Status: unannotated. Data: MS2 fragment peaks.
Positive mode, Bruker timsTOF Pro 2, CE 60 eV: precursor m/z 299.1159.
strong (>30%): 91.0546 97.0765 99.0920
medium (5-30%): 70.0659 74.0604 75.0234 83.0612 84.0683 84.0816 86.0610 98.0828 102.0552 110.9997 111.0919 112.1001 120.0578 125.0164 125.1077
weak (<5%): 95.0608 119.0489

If [M+H]+ is correct, the neutral compound is 299.1159 - 1.0073 = 298.1086 Da.
Taking C14H19ClN2O3 from the 37 candidates at 10 ppm (+0.7 ppm error, RDBE 6).
Fragments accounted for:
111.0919 C6H11N2+, loss of C8H9ClO3
110.9997 C6H4Cl+, loss of C8H16N2O3
102.0552 C4H8NO2+, loss of C10H12ClNO
99.0920 C5H11N2+, loss of C9H9ClO3
97.0765 C5H9N2+, loss of C9H11ClO3
91.0546 C7H7+, loss of C7H13ClN2O3
83.0612 C4H7N2+, loss of C10H13ClO3
74.0604 C3H8NO+, loss of C11H12ClNO2
70.0659 C4H8N+, loss of C10H12ClNO3
The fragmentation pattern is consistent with c1(OCCN2CCN(CC(=O)O)CC2)ccc(Cl)cc1, formula C14H19ClN2O3.
